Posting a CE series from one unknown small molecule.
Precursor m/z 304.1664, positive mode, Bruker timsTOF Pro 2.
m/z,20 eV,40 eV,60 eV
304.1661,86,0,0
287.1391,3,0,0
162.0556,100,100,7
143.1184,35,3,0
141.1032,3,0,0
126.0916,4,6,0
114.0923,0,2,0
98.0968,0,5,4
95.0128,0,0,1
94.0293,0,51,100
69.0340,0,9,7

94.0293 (C5H4NO+) becomes the base peak at high energy, while 162.0556 (C9H8NO2+) holds that role at low energy.
Question: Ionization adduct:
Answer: [M+H]+
Question: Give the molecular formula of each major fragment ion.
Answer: 162.0556 C9H8NO2+; 143.1184 C7H15N2O+; 94.0293 C5H4NO+
Question: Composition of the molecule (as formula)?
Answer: C16H21N3O3
Question: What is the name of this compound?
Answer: 1-{[2-(furan-2-yl)-5-methyl-1,3-oxazol-4-yl]methyl}-6-methylpiperidine-3-carboxamide
Question: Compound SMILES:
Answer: Cc1oc(-c2ccco2)nc1CN1CC(C(N)=O)CCC1C
